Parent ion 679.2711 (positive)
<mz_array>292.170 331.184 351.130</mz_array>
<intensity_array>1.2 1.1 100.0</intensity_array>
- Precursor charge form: [2M+Na]+
- What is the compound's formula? C16H19F3N2O2
- Instrument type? Bruker timsTOF Pro 2
- Collision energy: 20/40/60 eV combined
- CCS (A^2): 262.1
